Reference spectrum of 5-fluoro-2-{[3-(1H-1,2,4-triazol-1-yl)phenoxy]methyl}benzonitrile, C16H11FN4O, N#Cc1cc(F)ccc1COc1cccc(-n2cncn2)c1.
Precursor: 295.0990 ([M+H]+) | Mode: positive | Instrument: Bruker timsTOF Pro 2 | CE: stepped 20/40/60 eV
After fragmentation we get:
(79.042,50)
(92.026,6)
(106.053,16)
(132.056,5)
(133.064,51)
(134.041,20) C8H5FN+
(161.059,73) C8H7N3O+
(295.100,100) C16H12FN4O+
Ion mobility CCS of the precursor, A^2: 166.2
